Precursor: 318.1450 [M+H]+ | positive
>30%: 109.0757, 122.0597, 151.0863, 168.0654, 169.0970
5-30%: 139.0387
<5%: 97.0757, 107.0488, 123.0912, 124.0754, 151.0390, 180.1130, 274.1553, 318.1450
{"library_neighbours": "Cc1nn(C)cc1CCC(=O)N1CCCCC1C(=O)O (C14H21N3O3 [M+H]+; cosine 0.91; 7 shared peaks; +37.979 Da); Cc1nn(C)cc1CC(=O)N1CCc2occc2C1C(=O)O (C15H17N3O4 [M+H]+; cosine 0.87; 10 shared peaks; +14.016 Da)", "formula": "C16H19N3O4", "rdbe": "9", "smiles": "Cc1nn(C)cc1CCC(=O)N1CCc2occc2C1C(=O)O", "instrument": "Orbitrap ID-X", "collision_energy": "30% (normalized)"}
